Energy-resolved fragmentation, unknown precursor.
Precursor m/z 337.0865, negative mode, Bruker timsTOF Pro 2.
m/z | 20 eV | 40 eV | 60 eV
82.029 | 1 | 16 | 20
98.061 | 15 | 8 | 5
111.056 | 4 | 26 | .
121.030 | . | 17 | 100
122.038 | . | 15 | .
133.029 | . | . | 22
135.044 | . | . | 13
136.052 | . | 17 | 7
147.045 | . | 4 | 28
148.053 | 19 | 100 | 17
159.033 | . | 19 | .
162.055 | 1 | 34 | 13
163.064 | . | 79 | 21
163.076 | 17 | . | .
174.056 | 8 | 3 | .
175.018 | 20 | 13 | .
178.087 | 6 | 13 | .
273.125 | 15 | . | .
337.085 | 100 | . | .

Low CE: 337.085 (C15H17N2O5S-) most intense. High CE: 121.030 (C7H5O2-) most intense.
Which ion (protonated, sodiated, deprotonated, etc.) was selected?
[M-H]-
MolecularFormula:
C15H18N2O5S
Suggested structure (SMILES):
COc1cccc2c1OCC(NS(=O)(=O)Cc1nocc1C)C2
